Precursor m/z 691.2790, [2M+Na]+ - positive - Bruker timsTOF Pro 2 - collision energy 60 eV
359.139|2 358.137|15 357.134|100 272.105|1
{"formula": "C16H19FN4O3"}
